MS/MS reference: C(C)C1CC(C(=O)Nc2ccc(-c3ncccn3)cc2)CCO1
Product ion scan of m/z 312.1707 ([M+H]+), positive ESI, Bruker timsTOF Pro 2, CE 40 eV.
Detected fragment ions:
Peak m/z: 67.0547 95.0859 145.0766 155.0607 170.0716 172.0873 173.0710 184.0872 198.0666 238.0980 240.1127 266.1296 294.1602
rel. int.: 3 14 4 14 60 100 8 3 16 9 3 3 6
assignment: [C5H7+] [C7H11+] - [C10H7N2+] [C10H8N3+] [C10H10N3+] - [C11H10N3+] [C11H8N3O+] [C14H12N3O+] [C14H14N3O+] [C16H16N3O+] [C18H20N3O+]
Collision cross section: 186.3
